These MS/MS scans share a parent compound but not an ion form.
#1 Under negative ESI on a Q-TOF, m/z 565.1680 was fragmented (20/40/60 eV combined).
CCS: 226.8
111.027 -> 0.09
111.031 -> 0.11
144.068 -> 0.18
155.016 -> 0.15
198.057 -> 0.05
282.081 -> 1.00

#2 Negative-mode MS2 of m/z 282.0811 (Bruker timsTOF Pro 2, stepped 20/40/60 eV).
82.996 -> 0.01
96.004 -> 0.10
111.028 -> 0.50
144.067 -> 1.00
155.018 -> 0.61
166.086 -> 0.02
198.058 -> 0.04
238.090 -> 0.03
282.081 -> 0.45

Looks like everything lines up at 283.0876 from 565.1680 as [2M-H]-, 283.0884 from 282.0811 as [M-H]- neutral.
Question: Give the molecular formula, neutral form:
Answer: C13H17NO4S
Question: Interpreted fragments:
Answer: from the [M-H]- precursor, 144.067 C6H10NO3-; 111.028 C6H7S-; 96.004 C5H4S-
Question: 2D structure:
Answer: CC(C(=O)N1CCOC(CC(=O)O)C1)c1cccs1
